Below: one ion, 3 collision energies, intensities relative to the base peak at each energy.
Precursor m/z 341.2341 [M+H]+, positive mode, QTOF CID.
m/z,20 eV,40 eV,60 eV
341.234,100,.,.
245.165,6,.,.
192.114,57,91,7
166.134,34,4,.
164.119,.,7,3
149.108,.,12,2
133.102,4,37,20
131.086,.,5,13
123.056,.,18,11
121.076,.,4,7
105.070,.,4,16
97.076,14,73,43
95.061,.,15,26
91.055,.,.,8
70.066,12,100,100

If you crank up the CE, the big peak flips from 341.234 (C20H29N4O+) to 70.066 (C4H8N+).
1. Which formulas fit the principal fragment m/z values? 192.114 C10H14N3O+, 166.134 C9H16N3+, 149.108 C9H13N2+, 133.102 C10H13+, 131.086 C10H11+, 123.056 C6H7N2O+, 105.070 C8H9+, 97.076 C5H9N2+
2. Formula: C20H28N4O
3. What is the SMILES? Cc1cccc(C)c1CCNC(=O)N1CCCC1Cc1ccnn1C
4. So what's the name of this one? (2S)-N-[2-(2,6-dimethylphenyl)ethyl]-2-[(1-methyl-1H-pyrazol-5-yl)methyl]pyrrolidine-1-carboxamide
